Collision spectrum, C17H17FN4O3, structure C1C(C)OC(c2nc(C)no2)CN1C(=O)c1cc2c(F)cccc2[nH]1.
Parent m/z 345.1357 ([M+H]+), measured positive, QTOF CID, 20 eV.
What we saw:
strong (>30%): 162.036 [C9H5FNO+] 210.088 [C9H12N3O3+]
medium (5-30%): 184.108 [C8H14N3O2+] 219.093 [C12H12FN2O+] 345.136 [C17H18FN4O3+]
weak (<5%): 152.046 [C6H6N3O2+]
Collision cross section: 180.1
